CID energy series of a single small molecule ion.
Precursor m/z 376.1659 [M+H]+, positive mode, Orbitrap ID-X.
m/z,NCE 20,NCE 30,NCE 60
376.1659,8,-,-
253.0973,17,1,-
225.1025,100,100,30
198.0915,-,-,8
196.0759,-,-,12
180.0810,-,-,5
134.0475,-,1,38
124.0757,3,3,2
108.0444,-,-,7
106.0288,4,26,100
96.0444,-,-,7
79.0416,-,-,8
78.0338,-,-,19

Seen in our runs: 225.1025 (C14H13N2O+) tops the low-energy scan, 106.0288 (C6H4NO+) tops the high-energy scan.
Question: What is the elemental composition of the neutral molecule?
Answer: C22H21N3O3
Question: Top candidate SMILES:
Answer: COc1ccc(NC(=O)C(Cc2ccccc2)NC(=O)c2cccnc2)cc1
